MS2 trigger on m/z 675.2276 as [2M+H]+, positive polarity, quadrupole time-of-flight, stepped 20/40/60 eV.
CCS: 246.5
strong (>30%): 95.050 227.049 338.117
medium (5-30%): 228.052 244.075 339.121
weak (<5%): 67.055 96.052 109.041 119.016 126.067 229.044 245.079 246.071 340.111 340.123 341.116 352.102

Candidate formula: C15H19N3O4S
Molecular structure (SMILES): Cc1c(C(=O)NCCc2ccco2)cnn1C1CCS(=O)(=O)C1
